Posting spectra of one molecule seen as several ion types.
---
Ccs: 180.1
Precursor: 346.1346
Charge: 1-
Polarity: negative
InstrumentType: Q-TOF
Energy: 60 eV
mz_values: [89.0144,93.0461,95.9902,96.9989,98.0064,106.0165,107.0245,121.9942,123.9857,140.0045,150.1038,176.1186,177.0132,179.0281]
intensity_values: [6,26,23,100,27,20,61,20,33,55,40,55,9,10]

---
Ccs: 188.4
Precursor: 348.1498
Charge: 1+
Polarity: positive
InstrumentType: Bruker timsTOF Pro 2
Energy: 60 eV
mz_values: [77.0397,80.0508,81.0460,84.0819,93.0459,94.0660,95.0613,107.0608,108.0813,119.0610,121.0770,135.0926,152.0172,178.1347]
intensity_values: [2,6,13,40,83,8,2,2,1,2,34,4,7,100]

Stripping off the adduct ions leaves 347.1419 from 346.1346 as [M-H]-; 347.1425 from 348.1498 as [M+H]+.
FORMULA	C16H21N5O2S
FRAGMENTS	from the [M+H]+ precursor, 178.1347 C10H16N3+, 121.0770 C7H9N2+, 93.0459 C5H5N2+, 84.0819 C5H10N+, 81.0460 C4H5N2+
SMILES	CC(C(=O)Nc1sccc1C(N)=O)N1CCC(c2cn[nH]c2)CC1
NAME	2-{2-[4-(1H-pyrazol-4-yl)piperidin-1-yl]propanamido}thiophene-3-carboxamide
